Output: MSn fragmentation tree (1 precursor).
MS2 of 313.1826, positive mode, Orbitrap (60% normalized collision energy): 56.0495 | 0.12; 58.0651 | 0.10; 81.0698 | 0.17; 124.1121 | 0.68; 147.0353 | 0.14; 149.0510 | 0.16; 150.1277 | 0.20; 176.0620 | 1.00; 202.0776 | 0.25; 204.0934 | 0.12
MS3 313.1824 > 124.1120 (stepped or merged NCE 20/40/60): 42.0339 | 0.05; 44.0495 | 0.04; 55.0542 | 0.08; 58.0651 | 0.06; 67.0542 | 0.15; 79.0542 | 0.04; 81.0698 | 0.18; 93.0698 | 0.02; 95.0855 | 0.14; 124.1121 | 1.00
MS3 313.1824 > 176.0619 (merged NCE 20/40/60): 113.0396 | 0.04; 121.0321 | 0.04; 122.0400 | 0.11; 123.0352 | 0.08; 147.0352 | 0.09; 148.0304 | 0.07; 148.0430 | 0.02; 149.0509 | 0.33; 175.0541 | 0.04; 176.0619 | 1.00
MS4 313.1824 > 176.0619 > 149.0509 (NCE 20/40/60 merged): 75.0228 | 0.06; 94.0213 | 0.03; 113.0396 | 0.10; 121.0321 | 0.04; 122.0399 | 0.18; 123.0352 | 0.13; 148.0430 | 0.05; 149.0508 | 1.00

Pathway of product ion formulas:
C18H22FN4+ -(C10H8FN3)-> C8H14N+
C18H22FN4+ -(C9H15N)-> C9H7FN3+ -(CHN)-> C8H6FN2+
Precursor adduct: [M+H]+. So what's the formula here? C18H21FN4. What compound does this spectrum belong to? 6-fluoro-4-(3-{octahydrocyclopenta[c]pyrrol-2-yl}azetidin-1-yl)quinazoline. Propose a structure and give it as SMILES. Fc1ccc2ncnc(N3CC(N4CC5CCCC5C4)C3)c2c1.
